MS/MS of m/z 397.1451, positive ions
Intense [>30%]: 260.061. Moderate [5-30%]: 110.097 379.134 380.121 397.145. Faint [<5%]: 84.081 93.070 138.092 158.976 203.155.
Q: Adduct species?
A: [M+H]+
Q: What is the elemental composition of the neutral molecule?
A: C20H26Cl2N2O2
Q: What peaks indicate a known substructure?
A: 84.081 = tetrahydropyridinium (piperidine type)
Q: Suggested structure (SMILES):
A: NC1(C(=O)N2CCC(OCc3ccc(Cl)c(Cl)c3)CC2)CC2(CCC2)C1
Q: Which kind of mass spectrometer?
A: Bruker timsTOF Pro 2
Q: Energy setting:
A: 20 eV
Q: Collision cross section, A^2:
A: 188.6
